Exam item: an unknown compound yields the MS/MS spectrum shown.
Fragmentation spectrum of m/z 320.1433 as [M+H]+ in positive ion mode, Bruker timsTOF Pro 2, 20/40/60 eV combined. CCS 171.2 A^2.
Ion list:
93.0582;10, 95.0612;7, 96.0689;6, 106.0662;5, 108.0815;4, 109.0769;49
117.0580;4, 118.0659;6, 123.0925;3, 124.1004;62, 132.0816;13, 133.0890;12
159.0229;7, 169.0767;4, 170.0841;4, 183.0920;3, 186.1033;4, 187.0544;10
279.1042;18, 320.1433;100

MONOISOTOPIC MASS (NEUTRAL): 319.1354. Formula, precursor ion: C16H22N3O2S+. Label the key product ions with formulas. 279.1042 C13H17N3O2S+; 124.1004 C7H12N2+; 109.0769 C6H9N2+. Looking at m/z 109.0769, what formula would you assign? C6H9N2+. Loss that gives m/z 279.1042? C3H5. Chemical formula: C16H21N3O2S. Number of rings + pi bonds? 8. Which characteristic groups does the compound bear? aniline nitrogen; sulfonamide; benzene ring; pyrazole. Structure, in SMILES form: C=CCN(c1ccccc1)S(=O)(=O)c1c(C)nn(CC)c1C.
